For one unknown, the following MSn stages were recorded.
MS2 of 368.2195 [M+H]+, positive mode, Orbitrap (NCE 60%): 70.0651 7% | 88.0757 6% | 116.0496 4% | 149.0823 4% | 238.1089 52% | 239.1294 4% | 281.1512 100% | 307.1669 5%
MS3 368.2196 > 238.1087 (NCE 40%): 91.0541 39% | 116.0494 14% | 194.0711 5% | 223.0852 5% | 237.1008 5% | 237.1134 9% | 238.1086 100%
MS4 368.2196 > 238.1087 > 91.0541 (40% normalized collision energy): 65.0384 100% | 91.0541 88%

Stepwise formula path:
C19H26N7O+ -(C6H14N2O)-> C13H12N5+ -(C6H5N5)-> C7H7+
Identify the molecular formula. C19H25N7O
Molecular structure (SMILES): Cc1ccccc1Nc1nc(N2CCN(CCO)CC2)nc2c1cnn2C
